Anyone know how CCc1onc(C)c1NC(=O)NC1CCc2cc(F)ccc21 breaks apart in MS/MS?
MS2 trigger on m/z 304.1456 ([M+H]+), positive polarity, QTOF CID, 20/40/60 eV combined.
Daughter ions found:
- above 30% of base peak: 135.0610
- 5-30%: 133.0454 127.0871 115.0547 110.0607 109.0453 100.0763 86.0607
CCS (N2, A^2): 173.5
